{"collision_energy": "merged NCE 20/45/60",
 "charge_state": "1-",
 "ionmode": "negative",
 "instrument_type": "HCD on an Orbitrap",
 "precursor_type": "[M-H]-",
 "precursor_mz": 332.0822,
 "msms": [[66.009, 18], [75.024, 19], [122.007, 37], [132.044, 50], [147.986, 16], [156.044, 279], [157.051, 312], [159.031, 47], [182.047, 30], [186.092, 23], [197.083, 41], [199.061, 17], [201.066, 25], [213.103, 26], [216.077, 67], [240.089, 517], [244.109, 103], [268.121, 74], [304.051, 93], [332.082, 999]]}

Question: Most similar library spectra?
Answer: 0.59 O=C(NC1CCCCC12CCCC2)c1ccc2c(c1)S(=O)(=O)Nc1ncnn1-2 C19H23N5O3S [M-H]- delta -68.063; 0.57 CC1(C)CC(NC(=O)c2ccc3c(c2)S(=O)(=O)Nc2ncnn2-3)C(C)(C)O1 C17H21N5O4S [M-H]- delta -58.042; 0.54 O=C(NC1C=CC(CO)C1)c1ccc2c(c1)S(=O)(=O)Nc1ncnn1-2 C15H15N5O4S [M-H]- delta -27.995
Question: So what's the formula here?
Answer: C14H15N5O3S
Question: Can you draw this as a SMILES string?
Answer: CC1(NC(=O)c2ccc3c(c2)S(=O)(=O)Nc2ncnn2-3)CCC1
